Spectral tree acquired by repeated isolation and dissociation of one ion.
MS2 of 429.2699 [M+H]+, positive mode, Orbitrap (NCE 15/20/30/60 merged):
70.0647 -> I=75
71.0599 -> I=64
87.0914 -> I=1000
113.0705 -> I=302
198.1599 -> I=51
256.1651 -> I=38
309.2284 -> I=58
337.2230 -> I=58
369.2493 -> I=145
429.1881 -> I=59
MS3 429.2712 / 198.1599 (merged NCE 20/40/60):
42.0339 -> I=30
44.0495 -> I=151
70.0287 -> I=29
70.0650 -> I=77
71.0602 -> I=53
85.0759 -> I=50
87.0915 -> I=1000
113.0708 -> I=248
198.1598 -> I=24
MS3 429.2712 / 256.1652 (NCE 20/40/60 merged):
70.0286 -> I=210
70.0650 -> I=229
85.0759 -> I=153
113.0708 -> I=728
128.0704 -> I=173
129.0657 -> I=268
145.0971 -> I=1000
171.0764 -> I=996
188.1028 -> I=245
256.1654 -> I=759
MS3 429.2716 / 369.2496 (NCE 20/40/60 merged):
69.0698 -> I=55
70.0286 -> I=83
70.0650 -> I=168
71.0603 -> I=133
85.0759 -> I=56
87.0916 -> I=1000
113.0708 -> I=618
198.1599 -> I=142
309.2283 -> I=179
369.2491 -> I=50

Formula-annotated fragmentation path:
C20H37N4O6+, minus C10H17NO5 gives C10H20N3O+
C20H37N4O6+, minus C8H15NO3 gives C12H22N3O3+
C20H37N4O6+, minus C2H4O2 gives C18H33N4O4+
1. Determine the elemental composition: C20H36N4O6
2. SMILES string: CCC(C)C(NC(=O)N1CCN(C(=O)NC(C(=O)OC)C(C)CC)CC1)C(=O)OC
